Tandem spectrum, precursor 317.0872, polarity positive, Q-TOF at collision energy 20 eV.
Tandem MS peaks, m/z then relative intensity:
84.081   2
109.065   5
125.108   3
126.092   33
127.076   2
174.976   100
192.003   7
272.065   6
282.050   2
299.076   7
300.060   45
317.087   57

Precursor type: [M+H]+. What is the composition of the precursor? C14H16ClF2N2O2+. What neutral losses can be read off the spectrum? H3N (ammonia) to 300.060; H2O (water) to 299.076. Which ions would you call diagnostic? 84.081 = tetrahydropyridinium (piperidine type). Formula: C14H15ClF2N2O2. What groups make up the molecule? amide; lactam; benzene ring; aryl fluoride; aryl chloride. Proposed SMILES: CC1(C)NC(=O)CCC1NC(=O)c1cc(F)c(Cl)cc1F.
